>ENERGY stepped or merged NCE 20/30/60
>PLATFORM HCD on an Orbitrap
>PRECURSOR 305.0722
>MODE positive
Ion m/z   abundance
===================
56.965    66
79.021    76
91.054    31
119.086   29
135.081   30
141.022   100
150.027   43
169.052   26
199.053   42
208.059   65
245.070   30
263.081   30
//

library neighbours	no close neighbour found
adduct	[M]+
formula	C15H15NO4S
class	Toluenes
name	MSAB
smiles	COC(=O)c1cccc(NS(=O)(=O)c2ccc(C)cc2)c1
